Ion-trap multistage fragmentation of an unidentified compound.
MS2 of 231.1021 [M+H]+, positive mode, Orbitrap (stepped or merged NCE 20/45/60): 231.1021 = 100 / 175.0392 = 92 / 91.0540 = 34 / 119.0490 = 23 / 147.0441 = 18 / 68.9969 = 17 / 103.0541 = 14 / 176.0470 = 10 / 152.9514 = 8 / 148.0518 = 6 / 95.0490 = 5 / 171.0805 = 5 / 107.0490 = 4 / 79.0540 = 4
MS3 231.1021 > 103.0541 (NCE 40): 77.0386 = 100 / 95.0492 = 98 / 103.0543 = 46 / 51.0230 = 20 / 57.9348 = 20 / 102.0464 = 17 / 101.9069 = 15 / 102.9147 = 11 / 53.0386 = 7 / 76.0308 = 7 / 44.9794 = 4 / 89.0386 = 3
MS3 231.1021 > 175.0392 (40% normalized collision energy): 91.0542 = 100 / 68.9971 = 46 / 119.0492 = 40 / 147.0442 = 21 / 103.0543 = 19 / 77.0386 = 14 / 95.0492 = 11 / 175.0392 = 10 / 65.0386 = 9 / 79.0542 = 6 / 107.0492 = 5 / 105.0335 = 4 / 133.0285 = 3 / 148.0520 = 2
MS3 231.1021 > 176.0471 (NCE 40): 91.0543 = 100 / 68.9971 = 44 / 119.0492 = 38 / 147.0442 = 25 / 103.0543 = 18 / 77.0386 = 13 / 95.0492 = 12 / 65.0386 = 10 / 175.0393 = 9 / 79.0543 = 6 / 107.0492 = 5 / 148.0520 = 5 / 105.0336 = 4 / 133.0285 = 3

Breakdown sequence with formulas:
C14H15O3+ -(C6H8O3)-> C8H7+
C14H15O3+ -(C4H8)-> C10H7O3+
C14H15O3+ -(C4H7)-> C10H8O3+
Formula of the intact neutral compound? C14H14O3
Superclass/class: Hydroxycoumarins
State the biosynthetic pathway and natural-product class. Shikimates and Phenylpropanoids / Coumarins
Inferred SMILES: CC(C)=CCc1cc2ccc(=O)oc2cc1O
Chemical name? Demethylsuberosin
